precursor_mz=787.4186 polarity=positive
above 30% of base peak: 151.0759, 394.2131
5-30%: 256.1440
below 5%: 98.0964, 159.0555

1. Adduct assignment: [2M+H]+
2. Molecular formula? C23H27N3O3
3. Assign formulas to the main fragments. 394.2131 C23H28N3O3+, 256.1440 C15H18N3O+, 151.0759 C9H11O2+
4. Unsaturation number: 12
5. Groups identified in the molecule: amide, methoxy, benzene ring, pyridine
6. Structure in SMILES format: COc1ccc(CN(CC2CCC2)C(=O)Cc2c[nH]c3ncccc23)c(OC)c1
7. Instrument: Bruker timsTOF Pro 2
8. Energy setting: 20/40/60 eV combined
9. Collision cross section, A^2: 285.9
